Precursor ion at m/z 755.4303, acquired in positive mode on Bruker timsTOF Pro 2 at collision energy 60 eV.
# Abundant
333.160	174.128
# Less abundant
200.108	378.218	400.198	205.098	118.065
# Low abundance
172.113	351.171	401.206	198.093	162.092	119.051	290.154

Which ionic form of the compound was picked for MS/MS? [2M+H]+
Neutral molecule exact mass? 377.2103
Give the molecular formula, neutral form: C23H27N3O2
Resolved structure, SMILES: CCNC(=O)c1cccc(CNC(=O)c2cn(CC(C)C)c3ccccc23)c1
